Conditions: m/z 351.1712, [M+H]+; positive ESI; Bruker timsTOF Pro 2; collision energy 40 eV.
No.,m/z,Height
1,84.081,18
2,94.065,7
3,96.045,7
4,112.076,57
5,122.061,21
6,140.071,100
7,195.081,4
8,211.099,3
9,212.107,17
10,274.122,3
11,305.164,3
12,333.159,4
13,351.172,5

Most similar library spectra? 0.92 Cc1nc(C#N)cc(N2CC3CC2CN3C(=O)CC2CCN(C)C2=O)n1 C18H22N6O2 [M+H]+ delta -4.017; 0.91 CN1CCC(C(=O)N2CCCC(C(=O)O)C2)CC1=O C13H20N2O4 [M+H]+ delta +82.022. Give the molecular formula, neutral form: C21H22N2O3. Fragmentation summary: 140.071 C7H10NO2+; 122.061 C7H8NO+; 112.076 C6H10NO+. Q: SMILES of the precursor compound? C1COc2ccc(-c3cccc(NC(=O)C4CCN(C)C(=O)C4)c3)cc21. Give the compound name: N-[3-(2,3-dihydro-1-benzofuran-5-yl)phenyl]-1-methyl-2-oxopiperidine-4-carboxamide.
